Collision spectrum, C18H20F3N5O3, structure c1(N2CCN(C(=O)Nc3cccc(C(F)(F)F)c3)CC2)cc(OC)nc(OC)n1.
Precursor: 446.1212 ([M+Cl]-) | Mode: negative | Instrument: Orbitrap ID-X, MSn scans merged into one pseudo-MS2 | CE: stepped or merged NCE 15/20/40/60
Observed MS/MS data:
[138.0664 (3); 139.0379 (8); 152.0456 (11); 154.0613 (44); 160.0374 (5) C7H5F3N-; 223.1191 (57) C10H15N4O2-; 410.1444 (100) C18H19F3N5O3-; 446.1211 (5)]
